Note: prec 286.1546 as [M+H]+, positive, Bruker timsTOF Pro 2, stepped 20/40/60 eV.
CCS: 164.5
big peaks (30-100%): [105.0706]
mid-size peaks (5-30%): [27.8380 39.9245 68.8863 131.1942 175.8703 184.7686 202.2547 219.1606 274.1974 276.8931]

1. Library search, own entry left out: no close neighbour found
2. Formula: C16H19N3O2
3. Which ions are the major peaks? 105.0706 C8H9+
4. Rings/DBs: 9
5. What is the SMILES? Cc1ccc(C)c(C(=O)N2CCC(c3nc(C)no3)C2)c1
6. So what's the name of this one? 5-[1-(2,5-dimethylbenzoyl)pyrrolidin-3-yl]-3-methyl-1,2,4-oxadiazole
